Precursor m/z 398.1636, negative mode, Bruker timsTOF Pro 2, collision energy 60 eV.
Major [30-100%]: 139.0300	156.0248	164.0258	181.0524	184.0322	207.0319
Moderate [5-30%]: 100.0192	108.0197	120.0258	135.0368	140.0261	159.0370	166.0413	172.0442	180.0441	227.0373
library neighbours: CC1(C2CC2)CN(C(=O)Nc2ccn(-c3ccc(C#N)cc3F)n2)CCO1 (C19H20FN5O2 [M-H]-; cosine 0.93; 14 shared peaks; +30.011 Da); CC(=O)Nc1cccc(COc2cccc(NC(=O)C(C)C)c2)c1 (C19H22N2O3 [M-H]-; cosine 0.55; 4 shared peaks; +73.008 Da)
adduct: [M-H]-
formula: C20H22FN5O3
smiles: CC1CN(C(=O)Nc2ccn(-c3ccc(C#N)cc3F)n2)CC2(CCOC2C)O1
